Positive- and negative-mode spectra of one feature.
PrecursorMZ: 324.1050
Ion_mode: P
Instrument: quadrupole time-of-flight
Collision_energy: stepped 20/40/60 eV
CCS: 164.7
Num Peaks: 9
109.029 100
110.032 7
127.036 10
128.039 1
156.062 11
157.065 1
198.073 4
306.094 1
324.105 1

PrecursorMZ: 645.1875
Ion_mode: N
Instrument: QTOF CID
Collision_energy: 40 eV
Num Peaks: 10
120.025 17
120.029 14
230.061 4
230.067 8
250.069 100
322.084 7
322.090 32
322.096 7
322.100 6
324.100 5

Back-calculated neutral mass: 323.0977 from 324.1050 as [M+H]+, 323.0974 from 645.1875 as [2M-H]-.
- Chemical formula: C16H15F2NO4
- Fragment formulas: from the [2M-H]- precursor, 322.090 C16H14F2NO4-; 250.069 C13H10F2NO2-; 120.025 C7H3FN-
- In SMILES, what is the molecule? Cc1occc1C(=O)N(CCC(=O)O)Cc1cccc(F)c1F
